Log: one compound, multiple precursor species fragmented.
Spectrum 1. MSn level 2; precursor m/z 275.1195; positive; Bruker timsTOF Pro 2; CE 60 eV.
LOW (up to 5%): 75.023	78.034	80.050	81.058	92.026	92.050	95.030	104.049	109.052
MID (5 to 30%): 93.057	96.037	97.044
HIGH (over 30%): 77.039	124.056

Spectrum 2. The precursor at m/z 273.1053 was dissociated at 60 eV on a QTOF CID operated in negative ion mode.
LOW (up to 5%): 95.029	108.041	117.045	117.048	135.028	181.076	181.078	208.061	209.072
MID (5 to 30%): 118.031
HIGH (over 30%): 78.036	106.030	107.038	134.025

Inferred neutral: 274.1122 from 275.1195 as [M+H]+, 274.1126 from 273.1053 as [M-H]-
FORMULA: C15H15FN2O2
FRAGMENTS: from the [M+H]+ precursor, 124.056 C7H7FN+; 97.044 C6H6F+; 96.037 C6H5F+; 93.057 C6H7N+; 77.039 C6H5+
SMILES: COc1ccc(NC(=O)CNc2ccccc2F)cc1
